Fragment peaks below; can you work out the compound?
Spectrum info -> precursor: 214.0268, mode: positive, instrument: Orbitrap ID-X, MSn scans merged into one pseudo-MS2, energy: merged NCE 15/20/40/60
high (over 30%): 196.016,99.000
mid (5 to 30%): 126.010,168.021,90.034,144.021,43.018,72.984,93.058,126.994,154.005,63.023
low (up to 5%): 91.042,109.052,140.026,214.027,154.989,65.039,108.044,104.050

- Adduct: [M+H]+
- Formula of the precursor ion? C9H9ClNO3+
- formula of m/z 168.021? C8H7ClNO+
- Proposed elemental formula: C9H8ClNO3
- In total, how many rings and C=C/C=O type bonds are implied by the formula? 6
- Groups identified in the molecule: carboxylic acid, amide, benzene ring, aryl chloride
- Common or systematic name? 5-acetamido-2-chlorobenzoic acid
- Predicted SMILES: CC(=O)Nc1ccc(Cl)c(C(=O)O)c1
